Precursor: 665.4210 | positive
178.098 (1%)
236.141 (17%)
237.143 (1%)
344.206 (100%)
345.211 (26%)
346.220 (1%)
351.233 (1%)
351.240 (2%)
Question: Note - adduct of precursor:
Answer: [2M+Na]+
Question: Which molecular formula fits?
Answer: C16H27N5O2
Question: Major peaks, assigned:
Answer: 344.206 C16H27N5NaO2+
Question: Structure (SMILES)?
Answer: CCCC(=O)NCC(=O)N1CCCC1c1nncn1CC(C)C
Question: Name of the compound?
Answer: N-(2-{2-[4-(2-methylpropyl)-4H-1,2,4-triazol-3-yl]pyrrolidin-1-yl}-2-oxoethyl)butanamide
Question: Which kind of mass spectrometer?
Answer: Bruker timsTOF Pro 2
Question: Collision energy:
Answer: 40 eV
Question: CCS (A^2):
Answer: 253.0
